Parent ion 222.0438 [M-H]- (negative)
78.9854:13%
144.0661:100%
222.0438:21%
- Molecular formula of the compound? C7H13NO5S
- Fragment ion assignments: 144.0661 C6H10NO3-; 78.9854 CH3O2S-
- What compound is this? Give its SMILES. COC1CC(C(=O)O)N(S(C)(=O)=O)C1
- MS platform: Orbitrap ID-X
- Energy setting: NCE 20
